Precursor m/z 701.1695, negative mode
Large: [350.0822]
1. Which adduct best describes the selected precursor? [2M-H]-
2. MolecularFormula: C15H17N3O5S
3. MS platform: Bruker timsTOF Pro 2
4. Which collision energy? 20 eV
5. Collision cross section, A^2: 252.5
